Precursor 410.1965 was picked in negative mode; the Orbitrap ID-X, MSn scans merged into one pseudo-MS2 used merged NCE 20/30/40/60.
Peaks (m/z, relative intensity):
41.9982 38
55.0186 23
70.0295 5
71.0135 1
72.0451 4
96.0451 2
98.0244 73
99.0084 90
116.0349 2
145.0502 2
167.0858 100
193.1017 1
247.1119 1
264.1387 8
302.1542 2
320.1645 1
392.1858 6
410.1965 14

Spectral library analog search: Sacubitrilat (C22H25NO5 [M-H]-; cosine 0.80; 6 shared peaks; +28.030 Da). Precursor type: [M-H]-. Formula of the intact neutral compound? C24H29NO5. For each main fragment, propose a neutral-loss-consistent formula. 167.0858 C13H11-; 99.0084 C4H3O3-; 98.0244 C4H4NO2-; 55.0186 C3H3O-; 41.9982 CNO-. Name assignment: Sacubitril. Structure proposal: C(C)(CC(Cc1ccc(-c2ccccc2)cc1)NC(=O)CCC(=O)O)C(=O)OCC.
